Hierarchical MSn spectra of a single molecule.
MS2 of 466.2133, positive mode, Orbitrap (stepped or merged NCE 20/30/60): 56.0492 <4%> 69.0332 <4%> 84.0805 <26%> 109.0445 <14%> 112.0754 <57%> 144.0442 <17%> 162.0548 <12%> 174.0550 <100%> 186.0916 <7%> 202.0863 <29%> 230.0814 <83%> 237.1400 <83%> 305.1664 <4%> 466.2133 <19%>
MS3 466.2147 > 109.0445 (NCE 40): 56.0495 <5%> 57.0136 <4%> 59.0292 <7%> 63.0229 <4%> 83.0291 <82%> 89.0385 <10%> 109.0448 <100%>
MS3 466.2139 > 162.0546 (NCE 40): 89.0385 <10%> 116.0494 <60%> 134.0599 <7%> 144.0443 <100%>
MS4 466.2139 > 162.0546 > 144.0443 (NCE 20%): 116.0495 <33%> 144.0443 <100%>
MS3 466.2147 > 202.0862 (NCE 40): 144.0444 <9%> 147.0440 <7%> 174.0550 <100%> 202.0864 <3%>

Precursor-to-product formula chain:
C26H29FN3O4+ -(C19H23N3O4)-> C7H6F+
C26H29FN3O4+ -(C17H21FN2O2)-> C9H8NO2+ -(H2O)-> C9H6NO+
C26H29FN3O4+ -(C14H17FN2O2)-> C12H12NO2+
ADDUCT	[M+H]+
FORMULA	C26H28FN3O4
SMILES	C1(=O)c2cc(C)ccc2C(=O)N1CCCC(=O)N1CCC(C(=O)NCc2ccc(F)cc2)CC1
